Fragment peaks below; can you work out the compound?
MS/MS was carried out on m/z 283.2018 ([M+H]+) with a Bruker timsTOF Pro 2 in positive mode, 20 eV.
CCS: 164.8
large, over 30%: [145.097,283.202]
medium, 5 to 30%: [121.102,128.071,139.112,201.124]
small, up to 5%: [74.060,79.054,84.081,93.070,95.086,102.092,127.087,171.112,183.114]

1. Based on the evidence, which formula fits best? C15H26N2O3
2. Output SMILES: O=C(NC1CCOC2(CCCC2)C1)N1CCCC(O)C1
